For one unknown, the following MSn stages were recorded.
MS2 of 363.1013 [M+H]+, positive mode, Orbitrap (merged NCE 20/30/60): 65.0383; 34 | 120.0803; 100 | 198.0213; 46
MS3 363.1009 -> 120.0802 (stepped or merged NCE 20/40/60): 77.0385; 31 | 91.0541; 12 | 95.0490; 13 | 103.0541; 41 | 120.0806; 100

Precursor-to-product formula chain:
C17H19N2O5S+ -(C9H9NO5S)-> C8H10N+
Formula: C17H18N2O5S
Smiles: c1cc(S(=O)(=O)NC(Cc2ccccc2)C(=O)O)ccc1NC(C)=O
